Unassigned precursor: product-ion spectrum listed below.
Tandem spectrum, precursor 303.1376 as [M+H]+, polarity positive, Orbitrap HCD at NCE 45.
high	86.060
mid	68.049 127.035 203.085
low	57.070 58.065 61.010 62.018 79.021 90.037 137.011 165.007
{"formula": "C13H22N2O4S", "smiles": "CC(C)(C)OC(=O)N1CC(O)CC1C(=O)N1CCSC1"}
